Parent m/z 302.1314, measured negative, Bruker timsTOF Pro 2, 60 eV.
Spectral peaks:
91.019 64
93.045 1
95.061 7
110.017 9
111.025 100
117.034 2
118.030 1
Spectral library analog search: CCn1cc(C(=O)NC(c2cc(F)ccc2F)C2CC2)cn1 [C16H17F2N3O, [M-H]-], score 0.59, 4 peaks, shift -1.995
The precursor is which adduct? [M-H]-
Monoisotopic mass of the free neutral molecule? 303.1383
Formula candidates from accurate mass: C8H20ClF2N7O (+0.3 ppm), C7H20F2N7O2P (+0.9 ppm), C16H18FN3O2 (+1.2 ppm), C12H24ClF2NO3 (-8.6 ppm), C13H22FN3O2S (-9.9 ppm); 28 CHNOPSFCl formulas within 10 ppm
Which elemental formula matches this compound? C16H18FN3O2
Give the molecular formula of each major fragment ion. 111.025 C6H4FO-; 95.061 C5H7N2-; 91.019 C6H3O-
Identify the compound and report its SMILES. Cc1c(C2CCCN2C(=O)c2c(O)cccc2F)cnn1C
